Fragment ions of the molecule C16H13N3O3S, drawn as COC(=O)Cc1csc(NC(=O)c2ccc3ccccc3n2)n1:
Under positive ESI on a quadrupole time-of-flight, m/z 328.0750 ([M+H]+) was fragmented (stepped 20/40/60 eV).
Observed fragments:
101.039:6  128.050:100(C9H6N+)  130.063:2(C9H8N+)  156.045:7(C10H6NO+)  268.054:13(C14H10N3OS+)  296.048:2(C15H10N3O2S+)  328.075:37(C16H14N3O3S+)
Collision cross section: 175.5
